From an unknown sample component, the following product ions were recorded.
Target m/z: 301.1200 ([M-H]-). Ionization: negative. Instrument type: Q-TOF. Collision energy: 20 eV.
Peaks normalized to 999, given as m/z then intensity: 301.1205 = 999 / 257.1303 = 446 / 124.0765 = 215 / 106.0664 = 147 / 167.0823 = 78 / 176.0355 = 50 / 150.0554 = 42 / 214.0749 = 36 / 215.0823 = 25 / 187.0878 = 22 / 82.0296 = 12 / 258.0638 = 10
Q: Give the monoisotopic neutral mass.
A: 302.1267
Q: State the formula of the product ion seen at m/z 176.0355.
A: C9H6NO3-
Q: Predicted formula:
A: C16H18N2O4
Q: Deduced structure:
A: Cc1ccc(C(=O)O)cc1NC(=O)c1nc(C(C)C)oc1C
